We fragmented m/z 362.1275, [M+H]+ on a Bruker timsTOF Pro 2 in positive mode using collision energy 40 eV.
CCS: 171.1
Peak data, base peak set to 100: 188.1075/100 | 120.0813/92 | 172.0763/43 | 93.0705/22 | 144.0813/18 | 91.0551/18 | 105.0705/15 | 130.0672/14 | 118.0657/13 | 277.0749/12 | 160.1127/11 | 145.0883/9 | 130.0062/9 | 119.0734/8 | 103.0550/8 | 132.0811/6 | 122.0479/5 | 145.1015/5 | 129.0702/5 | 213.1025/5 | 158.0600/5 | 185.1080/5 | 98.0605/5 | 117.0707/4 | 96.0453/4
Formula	C18H20ClN3O3
Name	2-(5-chloro-3-methyl-1,2-oxazol-4-yl)-N-({4-[(2-oxopyrrolidin-1-yl)methyl]phenyl}methyl)acetamide
Smiles	Cc1noc(Cl)c1CC(=O)NCc1ccc(CN2CCCC2=O)cc1
